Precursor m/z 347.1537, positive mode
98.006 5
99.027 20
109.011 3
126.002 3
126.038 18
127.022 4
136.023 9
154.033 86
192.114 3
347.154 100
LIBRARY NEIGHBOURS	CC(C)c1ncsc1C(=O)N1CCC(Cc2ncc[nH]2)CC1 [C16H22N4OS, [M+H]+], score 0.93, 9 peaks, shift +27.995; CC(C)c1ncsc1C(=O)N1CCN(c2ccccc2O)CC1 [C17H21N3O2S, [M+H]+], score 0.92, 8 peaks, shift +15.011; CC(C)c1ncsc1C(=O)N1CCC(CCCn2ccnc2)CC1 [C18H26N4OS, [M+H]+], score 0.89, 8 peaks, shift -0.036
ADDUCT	[M+H]+
FORMULA	C17H22N4O2S
FRAGMENTS	154.033 C7H8NOS+, 136.023 C7H6NS+, 126.038 C6H8NS+
GROUPS	amide; methoxy; pyridine; piperazine; thiazole
SMILES	COc1ccc(N2CCN(C(=O)c3scnc3C(C)C)CC2)nc1
INSTRUMENT	Bruker timsTOF Pro 2
COLLISION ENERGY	stepped 20/40/60 eV
CCS	177.9
